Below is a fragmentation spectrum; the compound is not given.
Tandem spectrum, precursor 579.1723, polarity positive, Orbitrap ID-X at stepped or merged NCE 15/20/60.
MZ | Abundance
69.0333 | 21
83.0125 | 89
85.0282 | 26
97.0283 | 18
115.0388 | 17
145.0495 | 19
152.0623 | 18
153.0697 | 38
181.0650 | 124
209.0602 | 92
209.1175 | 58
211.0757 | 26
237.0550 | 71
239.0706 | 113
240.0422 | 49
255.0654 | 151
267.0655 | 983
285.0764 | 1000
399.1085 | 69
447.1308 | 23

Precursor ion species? [M+H]+. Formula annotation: C27H30O14. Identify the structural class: Anthraquinones. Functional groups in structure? ketone, alcohol, methoxy, glycoside, benzene ring. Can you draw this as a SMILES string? COc1c(CO)c(OC2OC(COC3OCC(O)C(O)C3O)C(O)C(O)C2O)cc2c1C(=O)c1ccccc1C2=O. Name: damnacanthol-3-O-beta-primeveroside. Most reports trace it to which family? Rubiaceae.
